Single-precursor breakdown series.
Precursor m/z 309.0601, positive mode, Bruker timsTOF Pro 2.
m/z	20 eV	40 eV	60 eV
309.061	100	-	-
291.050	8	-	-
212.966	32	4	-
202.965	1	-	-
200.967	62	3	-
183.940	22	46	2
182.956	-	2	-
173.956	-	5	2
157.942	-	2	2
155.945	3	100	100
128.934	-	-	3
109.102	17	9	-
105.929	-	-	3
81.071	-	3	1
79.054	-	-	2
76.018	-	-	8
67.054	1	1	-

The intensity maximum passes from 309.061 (C14H18BrN2O+) at low energy to 155.945 (C5H3BrN+) at high energy.
ADDUCT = [M+H]+
FRAGMENTS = 212.966 C7H6BrN2O+, 200.967 C6H6BrN2O+, 183.940 C6H3BrNO+, 155.945 C5H3BrN+, 109.102 C8H13+
FORMULA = C14H17BrN2O
SMILES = O=C(c1ncccc1Br)N1CCCC12CCCC2
